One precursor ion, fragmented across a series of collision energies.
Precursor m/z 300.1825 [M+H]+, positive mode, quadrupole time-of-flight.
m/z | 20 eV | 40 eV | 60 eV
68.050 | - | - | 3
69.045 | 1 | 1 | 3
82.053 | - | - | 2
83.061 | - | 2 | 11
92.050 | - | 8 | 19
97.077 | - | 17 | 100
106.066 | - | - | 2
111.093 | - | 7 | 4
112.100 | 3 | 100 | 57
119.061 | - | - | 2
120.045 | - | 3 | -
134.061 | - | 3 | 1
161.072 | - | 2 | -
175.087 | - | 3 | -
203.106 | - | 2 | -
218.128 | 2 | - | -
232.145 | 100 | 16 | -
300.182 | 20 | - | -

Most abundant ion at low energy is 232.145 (C13H18N3O+); at high energy it is 97.077 (C5H9N2+).
{"fragments": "232.145 C13H18N3O+; 112.100 C6H12N2+; 97.077 C5H9N2+; 92.050 C6H6N+; 83.061 C4H7N2+", "formula": "C16H21N5O", "name": "1-ethyl-2-(1H-imidazol-2-yl)-4-(3-methylpyridine-2-carbonyl)piperazine", "smiles": "CCN1CCN(C(=O)c2ncccc2C)CC1c1ncc[nH]1"}
